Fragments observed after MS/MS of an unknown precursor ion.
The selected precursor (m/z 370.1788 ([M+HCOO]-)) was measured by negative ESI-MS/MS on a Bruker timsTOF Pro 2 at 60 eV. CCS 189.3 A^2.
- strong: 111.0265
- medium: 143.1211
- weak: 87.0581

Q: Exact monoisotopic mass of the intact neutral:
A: 325.1802
Q: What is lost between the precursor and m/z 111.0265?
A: C11H21N3O4
Q: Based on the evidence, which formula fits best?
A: C16H24FN3O3
Q: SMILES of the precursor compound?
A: CN(CC(=O)NC(C)(C)C)C(=O)NCCOc1ccc(F)cc1
